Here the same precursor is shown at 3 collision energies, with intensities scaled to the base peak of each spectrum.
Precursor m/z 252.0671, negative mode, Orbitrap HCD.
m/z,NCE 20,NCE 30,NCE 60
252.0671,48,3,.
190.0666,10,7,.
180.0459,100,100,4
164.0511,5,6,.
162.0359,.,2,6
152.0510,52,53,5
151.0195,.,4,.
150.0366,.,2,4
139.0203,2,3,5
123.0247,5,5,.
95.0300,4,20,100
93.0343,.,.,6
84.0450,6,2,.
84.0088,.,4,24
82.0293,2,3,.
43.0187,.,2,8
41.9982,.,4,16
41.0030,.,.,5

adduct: [M-H]-
fragments: 190.0666 C11H9FNO-, 152.0510 C11H6N-, 95.0300 C6H4F-, 84.0088 C3H2NO2-, 41.9982 CNO-
formula: C12H12FNO4
smiles: O=C(O)C1CC(O)CN1C(=O)c1ccc(F)cc1
